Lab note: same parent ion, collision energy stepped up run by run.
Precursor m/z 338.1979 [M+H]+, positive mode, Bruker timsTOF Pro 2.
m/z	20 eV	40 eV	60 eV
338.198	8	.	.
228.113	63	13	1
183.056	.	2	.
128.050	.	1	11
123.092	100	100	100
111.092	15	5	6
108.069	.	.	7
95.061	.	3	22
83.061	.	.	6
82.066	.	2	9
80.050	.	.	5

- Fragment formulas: 228.113 C13H14N3O+; 128.050 C9H6N+; 123.092 C7H11N2+; 111.092 C6H11N2+; 95.061 C5H7N2+
- what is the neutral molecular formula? C19H23N5O
- Please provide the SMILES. CCNC(=O)c1cc(NCc2cn(C)nc2CC)nc2ccccc12
